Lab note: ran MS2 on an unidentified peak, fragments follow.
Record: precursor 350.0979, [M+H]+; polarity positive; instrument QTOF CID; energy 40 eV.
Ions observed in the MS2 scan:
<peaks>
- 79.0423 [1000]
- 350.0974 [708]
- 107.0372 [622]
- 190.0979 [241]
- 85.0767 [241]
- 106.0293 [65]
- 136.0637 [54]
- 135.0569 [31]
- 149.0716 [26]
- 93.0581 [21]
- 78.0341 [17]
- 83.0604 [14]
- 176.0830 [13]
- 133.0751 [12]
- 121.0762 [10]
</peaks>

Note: [M+H]+ assumed; M = 350.0979 - 1.0073 = 349.0906 Da.
There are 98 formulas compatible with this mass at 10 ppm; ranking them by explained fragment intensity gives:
C15H15N3O7 -1.1 ppm, 100%
C16H16FN3O3S +2.8 ppm, 100%
C12H15N9S2 +4.1 ppm, 100%
Explained-intensity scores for C16H16FN3O3S and C15H15N3O7 are indistinguishable; the molecular formula is C16H16FN3O3S (+2.8 ppm, RDBE 10).
Fragments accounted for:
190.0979 C10H12N3O+, loss of C6H5FO2S
136.0637 C7H8N2O+, loss of C9H9FNO2S
85.0767 C4H9N2+, loss of C12H8FNO3S
Annotation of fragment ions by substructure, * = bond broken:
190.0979 *N1CCN(C(=O)c2ccncc2)CC1
85.0767 *N1CCN(*)CC1
Verdict: O=C(c1ccncc1)N1CCN(S(=O)(=O)c2ccccc2F)CC1 (formula C16H16FN3O3S).
